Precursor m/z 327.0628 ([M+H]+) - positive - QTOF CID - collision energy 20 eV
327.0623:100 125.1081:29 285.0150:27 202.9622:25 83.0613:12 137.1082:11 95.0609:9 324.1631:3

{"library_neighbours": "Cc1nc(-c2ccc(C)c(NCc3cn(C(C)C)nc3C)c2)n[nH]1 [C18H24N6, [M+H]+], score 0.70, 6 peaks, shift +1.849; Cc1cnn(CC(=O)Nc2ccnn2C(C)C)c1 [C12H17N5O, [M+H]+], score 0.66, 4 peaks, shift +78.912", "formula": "C13H16BrFN4", "fragments": "285.0150 C10H11BrFN4+; 202.9622 C6H5BrFN2+; 137.1082 C8H13N2+; 125.1081 C7H13N2+; 83.0613 C4H7N2+", "groups": "pyridine; pyrazole; aryl fluoride; aryl bromide", "smiles": "Cc1nn(C(C)C)cc1CNc1ncc(F)cc1Br"}
